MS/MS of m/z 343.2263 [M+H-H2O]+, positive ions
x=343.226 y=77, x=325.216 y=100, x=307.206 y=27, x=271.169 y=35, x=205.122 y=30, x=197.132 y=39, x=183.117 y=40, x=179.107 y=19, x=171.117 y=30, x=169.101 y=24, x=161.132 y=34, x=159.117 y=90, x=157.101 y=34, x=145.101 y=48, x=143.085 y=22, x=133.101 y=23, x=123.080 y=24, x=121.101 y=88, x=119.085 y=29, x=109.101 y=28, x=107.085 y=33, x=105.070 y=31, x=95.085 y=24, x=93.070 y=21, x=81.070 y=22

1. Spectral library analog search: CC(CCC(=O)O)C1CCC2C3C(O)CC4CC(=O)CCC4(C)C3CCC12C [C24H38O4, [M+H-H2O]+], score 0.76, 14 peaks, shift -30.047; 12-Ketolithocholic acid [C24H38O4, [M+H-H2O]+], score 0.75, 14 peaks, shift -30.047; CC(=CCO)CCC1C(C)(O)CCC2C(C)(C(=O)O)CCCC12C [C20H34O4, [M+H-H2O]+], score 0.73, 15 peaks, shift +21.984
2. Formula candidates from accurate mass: C22H32O4 (-1.3 ppm), C15H29FN6O3 (+3.0 ppm), C19H33FO5 (-4.5 ppm), C15H29F5N4 (-4.6 ppm); 13 CHNOPSFCl formulas within 5 ppm
3. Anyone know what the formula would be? C22H32O4
4. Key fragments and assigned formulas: 325.216 C22H29O2+; 183.117 C14H15+; 159.117 C12H15+; 145.101 C11H13+; 121.101 C9H13+
5. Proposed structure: CC#CCC(C)C(O)C=CC1C(O)CC2CC(=CCCCC(=O)O)CC21
6. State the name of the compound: Iloprost
7. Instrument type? Orbitrap ID-X
8. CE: 20% (normalized)
